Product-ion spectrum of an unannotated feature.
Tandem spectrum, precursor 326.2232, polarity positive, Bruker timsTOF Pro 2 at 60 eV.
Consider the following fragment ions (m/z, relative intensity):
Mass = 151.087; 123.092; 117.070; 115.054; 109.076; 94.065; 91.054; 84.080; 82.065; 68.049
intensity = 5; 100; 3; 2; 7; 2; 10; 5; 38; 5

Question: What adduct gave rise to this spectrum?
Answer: [M+H]+
Question: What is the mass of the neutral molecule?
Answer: 325.2154
Question: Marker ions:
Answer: 91.054 = benzyl/tropylium; 84.080 = tetrahydropyridinium (piperidine type)
Question: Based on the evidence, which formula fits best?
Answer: C20H27N3O
Question: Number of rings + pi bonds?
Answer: 9
Question: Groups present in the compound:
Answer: amide; benzene ring; piperidine; pyrazole
Question: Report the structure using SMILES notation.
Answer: Cc1nn(C)c(C)c1CC(=O)N1CCCCC1Cc1ccccc1
